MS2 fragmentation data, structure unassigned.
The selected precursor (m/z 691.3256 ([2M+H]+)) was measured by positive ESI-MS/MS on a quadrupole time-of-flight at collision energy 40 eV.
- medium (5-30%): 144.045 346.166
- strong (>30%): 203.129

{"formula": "C20H19N5O", "smiles": "N#Cc1cccnc1N1CCCN(C(=O)c2c[nH]c3ccccc23)CC1"}
